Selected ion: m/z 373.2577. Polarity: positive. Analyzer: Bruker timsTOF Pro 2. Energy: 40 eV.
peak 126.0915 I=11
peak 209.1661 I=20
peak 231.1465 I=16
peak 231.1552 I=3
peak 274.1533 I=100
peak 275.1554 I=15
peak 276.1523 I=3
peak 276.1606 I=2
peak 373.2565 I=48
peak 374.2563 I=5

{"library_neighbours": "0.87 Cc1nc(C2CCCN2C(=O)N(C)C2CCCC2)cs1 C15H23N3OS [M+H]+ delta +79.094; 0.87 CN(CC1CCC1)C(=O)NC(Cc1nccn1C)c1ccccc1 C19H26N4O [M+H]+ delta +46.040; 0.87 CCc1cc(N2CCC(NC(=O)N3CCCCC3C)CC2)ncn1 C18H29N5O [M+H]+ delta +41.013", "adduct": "[M+Na]+", "formula": "C19H34N4O2", "fragments": "274.1533 C13H21N3NaO2+; 231.1465 C12H20N2NaO+; 209.1661 C12H21N2O+; 126.0915 C7H12NO+", "groups": "urea; piperidine", "smiles": "CC1CCN(C(=O)NCC(NC(=O)N2CCC(C)CC2)C2CC2)CC1"}
